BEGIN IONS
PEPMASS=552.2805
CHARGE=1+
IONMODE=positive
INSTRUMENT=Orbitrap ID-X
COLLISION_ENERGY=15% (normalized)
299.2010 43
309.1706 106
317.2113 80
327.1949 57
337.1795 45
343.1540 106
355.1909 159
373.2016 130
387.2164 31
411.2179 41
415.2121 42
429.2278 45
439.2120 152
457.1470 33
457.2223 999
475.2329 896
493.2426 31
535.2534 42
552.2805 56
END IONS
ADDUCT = [M+NH4]+
FORMULA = C28H38O10
CLASS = Steroid lactones
SMILES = C=C1CC2C3(C)C(O)CC(=O)C(C)(C)C3C(O)C(OC(C)=O)C2(C)C2C(=O)OC(C)(C(=O)OC)C(=O)C12C
